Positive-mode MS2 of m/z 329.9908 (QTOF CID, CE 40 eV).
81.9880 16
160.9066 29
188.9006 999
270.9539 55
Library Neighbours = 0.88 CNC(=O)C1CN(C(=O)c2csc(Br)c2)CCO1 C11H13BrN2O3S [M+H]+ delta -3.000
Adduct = [M+H]+
Formula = C11H12BrN3O2S
Fragments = 270.9539 C9H8BrN2OS+
Smiles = CC(=O)NC(C)(C)c1noc(-c2sccc2Br)n1
